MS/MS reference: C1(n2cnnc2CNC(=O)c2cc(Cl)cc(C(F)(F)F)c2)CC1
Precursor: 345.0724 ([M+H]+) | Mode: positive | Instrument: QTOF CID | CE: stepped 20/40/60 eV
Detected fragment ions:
[122.072, 14.3] (C6H8N3+)
[178.988, 45.6] (C7H3ClF3+)
[206.983, 58.1] (C8H3ClF3O+)
[345.073, 100.0] (C14H13ClF3N4O+)
Ion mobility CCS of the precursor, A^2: 180.6
